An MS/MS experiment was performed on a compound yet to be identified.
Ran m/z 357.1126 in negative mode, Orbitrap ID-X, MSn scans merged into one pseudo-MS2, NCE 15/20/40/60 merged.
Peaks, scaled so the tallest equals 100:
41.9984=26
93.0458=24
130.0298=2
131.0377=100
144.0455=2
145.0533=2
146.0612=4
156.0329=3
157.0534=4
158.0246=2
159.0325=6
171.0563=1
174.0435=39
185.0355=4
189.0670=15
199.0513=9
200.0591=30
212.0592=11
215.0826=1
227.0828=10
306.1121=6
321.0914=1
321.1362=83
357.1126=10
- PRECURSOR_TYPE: [M+Cl]-
- Which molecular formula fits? C18H18N4O2
- Functional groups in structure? amide; methoxy; benzene ring; pyridine; indole
- Please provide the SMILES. COc1ccc2cc(C(=O)NC3CN(c4ccccn4)C3)[nH]c2c1
